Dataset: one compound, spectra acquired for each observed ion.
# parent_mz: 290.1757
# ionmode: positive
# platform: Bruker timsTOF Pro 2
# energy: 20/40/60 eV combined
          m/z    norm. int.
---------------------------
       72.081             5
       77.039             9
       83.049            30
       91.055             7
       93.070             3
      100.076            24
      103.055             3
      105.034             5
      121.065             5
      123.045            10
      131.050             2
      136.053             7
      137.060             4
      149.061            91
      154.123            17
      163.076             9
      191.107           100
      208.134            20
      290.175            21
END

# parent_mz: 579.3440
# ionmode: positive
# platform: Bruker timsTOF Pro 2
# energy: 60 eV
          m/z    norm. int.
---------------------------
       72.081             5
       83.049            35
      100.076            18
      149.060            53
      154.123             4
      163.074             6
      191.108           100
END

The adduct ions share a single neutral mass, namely 289.1684 from 290.1757 as [M+H]+, 289.1684 from 579.3440 as [2M+H]+.
FORMULA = C17H23NO3
FRAGMENTS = from the [2M+H]+ precursor, 191.108 C12H15O2+; 163.074 C10H11O2+; 149.060 C9H9O2+; 100.076 C5H10NO+; 83.049 C5H7O+
SMILES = CC1CC1C(=O)NCC(C)(C)c1ccc2c(c1)OCCO2
